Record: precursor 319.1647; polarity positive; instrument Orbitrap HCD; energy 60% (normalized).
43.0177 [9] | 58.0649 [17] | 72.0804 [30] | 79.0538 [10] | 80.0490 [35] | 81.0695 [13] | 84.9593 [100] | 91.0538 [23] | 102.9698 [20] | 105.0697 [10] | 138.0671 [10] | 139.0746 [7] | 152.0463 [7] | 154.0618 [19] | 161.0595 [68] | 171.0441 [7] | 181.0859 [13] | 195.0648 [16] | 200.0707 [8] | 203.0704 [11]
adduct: [M+H]+
neutral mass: 318.1580
candidate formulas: C17H22N2O4 (-1.7 ppm), C8H24FN6O4P (-2.0 ppm), C12H25F3N2O2S (-4.6 ppm); 18 CHNOPSFCl formulas within 5 ppm
formula: C17H22N2O4
fragments: 154.0618 C8H10O3+, 91.0538 C7H7+, 80.0490 C5H6N+
smiles: COc1cc(C(=O)NN=CC2CC=CCC2)cc(OC)c1OC
